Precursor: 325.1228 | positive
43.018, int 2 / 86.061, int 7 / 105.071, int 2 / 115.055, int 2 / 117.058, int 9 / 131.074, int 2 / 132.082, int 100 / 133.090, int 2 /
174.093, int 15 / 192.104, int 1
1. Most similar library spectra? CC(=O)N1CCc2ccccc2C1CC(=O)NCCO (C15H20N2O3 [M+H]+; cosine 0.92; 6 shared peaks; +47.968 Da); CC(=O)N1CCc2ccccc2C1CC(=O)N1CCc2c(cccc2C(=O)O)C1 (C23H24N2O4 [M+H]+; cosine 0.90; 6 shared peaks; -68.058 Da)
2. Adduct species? [M+H]+
3. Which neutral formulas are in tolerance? C8H17F5N6S (-0.1 ppm), C17H22Cl2N2 (-1.5 ppm), C23H16O2 (+1.5 ppm), C15H20N2O4S (+3.5 ppm); 30 CHNOPSFCl formulas within 5 ppm
4. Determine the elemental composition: C15H20N2O4S
5. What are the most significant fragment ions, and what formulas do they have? 132.082 C9H10N+; 117.058 C8H7N+; 86.061 C4H8NO+
6. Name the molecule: 1-[5-METHYL-6-(MORPHOLINE-4-SULFONYL)-2,3-DIHYDRO-1H-INDOL-1-YL]ETHAN-1-ONE
7. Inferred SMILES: CC(=O)N1CCc2cc(C)c(S(=O)(=O)N3CCOCC3)cc21
8. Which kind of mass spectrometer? Orbitrap ID-X
9. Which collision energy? 60% (normalized)
